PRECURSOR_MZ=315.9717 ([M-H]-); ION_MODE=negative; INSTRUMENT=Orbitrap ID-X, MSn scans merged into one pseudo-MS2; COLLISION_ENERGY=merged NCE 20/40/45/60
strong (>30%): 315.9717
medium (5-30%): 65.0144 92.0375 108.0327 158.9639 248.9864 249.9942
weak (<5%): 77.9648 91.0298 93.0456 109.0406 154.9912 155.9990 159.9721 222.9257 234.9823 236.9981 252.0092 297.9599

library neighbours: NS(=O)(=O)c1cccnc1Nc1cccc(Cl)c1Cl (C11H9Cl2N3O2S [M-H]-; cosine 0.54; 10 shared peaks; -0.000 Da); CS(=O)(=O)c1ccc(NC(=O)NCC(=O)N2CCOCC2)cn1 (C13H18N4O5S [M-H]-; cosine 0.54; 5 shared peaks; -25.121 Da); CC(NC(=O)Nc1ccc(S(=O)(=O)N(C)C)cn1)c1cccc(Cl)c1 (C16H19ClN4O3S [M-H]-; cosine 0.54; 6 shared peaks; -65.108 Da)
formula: C11H9Cl2N3O2S
precursor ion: C11H8Cl2N3O2S-
smiles: NS(=O)(=O)c1cnccc1Nc1ccc(Cl)c(Cl)c1
